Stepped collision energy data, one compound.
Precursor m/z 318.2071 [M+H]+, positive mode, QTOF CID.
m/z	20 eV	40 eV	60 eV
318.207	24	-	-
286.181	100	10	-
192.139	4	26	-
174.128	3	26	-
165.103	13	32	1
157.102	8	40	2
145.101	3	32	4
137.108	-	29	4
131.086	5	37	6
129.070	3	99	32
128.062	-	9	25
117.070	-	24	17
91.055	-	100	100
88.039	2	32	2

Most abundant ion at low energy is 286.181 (C18H24NO2+); at high energy it is 91.055 (C7H7+).
1. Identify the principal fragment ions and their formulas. 286.181 C18H24NO2+, 192.139 C12H18NO+, 174.128 C12H16N+, 157.102 C12H13+, 145.101 C11H13+, 131.086 C10H11+, 129.070 C10H9+, 128.062 C10H8+
2. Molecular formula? C19H27NO3
3. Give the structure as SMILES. COC1(CC(=O)N2CCC(c3ccccc3)C(CO)C2)CCC1
